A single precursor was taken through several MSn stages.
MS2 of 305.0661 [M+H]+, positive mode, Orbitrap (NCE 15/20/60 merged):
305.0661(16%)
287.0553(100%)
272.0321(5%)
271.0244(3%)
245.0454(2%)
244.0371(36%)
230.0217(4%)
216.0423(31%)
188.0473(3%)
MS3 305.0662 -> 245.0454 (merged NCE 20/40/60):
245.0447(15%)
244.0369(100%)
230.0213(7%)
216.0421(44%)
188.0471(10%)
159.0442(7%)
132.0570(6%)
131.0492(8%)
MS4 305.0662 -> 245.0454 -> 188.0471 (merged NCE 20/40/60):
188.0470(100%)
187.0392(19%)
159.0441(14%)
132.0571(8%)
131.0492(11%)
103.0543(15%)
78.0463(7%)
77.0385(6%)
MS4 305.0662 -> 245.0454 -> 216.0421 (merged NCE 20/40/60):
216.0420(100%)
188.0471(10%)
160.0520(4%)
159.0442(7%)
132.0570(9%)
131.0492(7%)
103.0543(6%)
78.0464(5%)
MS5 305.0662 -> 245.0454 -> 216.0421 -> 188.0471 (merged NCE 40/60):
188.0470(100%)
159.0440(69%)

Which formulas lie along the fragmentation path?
C15H13O7+ -(C2H4O2)-> C13H9O5+ -(C2HO2)-> C11H8O3+
C15H13O7+ -(C2H4O2)-> C13H9O5+ -(CHO)-> C12H8O4+ -(CO)-> C11H8O3+
1. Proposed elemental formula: C15H12O7
2. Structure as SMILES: COc1cc2oc3c(c(=O)c2c(C(=O)O)c1O)COC(C)=C3
